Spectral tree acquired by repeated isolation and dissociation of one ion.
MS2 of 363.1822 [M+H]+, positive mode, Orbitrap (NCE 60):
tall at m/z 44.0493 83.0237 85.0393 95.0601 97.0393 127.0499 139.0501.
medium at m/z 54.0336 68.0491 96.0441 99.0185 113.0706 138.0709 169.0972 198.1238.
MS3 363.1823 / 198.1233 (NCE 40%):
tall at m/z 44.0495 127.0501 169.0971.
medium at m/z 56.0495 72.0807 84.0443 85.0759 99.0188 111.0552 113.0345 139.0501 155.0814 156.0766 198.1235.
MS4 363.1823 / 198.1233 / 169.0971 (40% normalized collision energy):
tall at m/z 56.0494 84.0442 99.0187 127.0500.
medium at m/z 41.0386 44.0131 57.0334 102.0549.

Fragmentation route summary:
C18H24FN4O3+, minus C9H8FNO gives C9H16N3O2+, minus CH3N gives C8H13N2O2+
1. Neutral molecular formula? C18H23FN4O3
2. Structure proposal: C(C)(C)N1C(=O)NC2(CCN(C(=O)Nc3ccc(CC)c(F)c3)C2)C1=O
